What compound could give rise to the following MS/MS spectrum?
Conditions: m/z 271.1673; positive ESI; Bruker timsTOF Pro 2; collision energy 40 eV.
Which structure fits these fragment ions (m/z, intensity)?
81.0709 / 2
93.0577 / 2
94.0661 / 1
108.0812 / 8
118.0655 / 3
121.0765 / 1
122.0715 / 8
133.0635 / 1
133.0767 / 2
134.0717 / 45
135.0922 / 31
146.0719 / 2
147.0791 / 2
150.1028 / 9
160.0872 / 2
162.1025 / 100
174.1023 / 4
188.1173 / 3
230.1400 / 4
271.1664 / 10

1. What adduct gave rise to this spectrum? [M+H]+
2. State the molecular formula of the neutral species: C14H18N6
3. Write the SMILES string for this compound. Cc1nc(C2CN(c3ncnc4c3CCCC4)C2)n[nH]1
4. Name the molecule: 4-[3-(5-methyl-1H-1,2,4-triazol-3-yl)azetidin-1-yl]-5,6,7,8-tetrahydroquinazoline
